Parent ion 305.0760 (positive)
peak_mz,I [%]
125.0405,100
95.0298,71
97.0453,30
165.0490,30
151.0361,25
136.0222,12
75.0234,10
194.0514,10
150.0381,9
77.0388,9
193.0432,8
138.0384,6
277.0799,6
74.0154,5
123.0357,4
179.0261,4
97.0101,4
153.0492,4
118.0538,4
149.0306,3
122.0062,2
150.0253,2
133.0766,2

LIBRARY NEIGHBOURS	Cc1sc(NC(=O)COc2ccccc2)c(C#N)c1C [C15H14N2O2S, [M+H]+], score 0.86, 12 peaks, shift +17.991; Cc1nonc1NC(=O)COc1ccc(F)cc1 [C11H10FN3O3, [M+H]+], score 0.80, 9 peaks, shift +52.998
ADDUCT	[M+H]+
CANDIDATE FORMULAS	C8H13FN8S2 (-0.5 ppm), C15H13FN2O2S (+1.8 ppm), C11H13FN2O7 (-6.4 ppm), C10H19F2O4PS (-7.4 ppm); 64 CHNOPSFCl formulas within 10 ppm
FORMULA	C15H13FN2O2S
FRAGMENTS	194.0514 C9H10N2OS+, 125.0405 C7H6FO+, 97.0453 C6H6F+, 95.0298 C6H4F+, 75.0234 C6H3+
DIAGNOSTIC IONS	77.0388 = phenyl
RDBE	10
SMILES	c1cc(F)ccc1OCC(=O)Nc1sc(C)c(C)c1C#N
INSTRUMENT	Bruker timsTOF Pro 2
COLLISION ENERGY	stepped 20/40/60 eV
CCS	171.1
